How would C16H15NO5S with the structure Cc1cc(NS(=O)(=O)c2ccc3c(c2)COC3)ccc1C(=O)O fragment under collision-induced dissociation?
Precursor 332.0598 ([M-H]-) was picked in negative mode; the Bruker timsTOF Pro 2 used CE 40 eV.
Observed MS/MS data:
105.059:23 106.066:43 194.097:17 195.105:12 196.113:30 222.092:4 224.108:9 259.067:7 260.075:10 286.055:24 288.070:100 332.059:9
Collision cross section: 178.6
